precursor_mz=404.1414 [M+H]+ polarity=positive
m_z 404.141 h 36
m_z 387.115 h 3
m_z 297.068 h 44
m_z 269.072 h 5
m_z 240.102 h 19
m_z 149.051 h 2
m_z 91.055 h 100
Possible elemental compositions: C23H18FN3O3 (+2.2 ppm), C16H25ClF3NO5 (-8.0 ppm), C13H22ClN9O2S (+8.8 ppm); 144 CHNOPSFCl formulas within 10 ppm. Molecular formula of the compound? C23H18FN3O3. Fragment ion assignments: 297.068 C16H10FN2O3+, 269.072 C15H10FN2O2+, 240.102 C15H14NO2+, 91.055 C7H7+. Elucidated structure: O=C(NCc1ccccc1)c1cccc(OCc2nc(-c3ccc(F)cc3)no2)c1. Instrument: Bruker timsTOF Pro 2. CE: 20 eV. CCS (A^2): 193.5.
